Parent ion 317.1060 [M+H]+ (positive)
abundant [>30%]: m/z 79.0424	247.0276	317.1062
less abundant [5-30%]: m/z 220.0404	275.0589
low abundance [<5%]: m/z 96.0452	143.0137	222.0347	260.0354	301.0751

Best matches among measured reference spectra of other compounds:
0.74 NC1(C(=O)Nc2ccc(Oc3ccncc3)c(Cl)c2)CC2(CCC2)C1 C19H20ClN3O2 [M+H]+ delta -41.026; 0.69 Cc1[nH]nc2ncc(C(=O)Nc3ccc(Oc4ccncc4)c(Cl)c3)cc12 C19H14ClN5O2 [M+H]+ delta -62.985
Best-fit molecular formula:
C17H17ClN2O2
Key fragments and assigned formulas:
275.0589 C14H12ClN2O2+, 247.0276 C12H8ClN2O2+, 220.0404 C14H6NO2+, 79.0424 C5H5N+
Mass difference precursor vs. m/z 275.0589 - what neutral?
C3H6
Annotated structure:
CC(C(=O)Nc1ccc(Oc2ccncc2)c(Cl)c1)C1CC1
Name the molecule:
N-[3-chloro-4-(pyridin-4-yloxy)phenyl]-2-cyclopropylpropanamide
Instrument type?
Bruker timsTOF Pro 2
CE:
20/40/60 eV combined
Collision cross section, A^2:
185.6
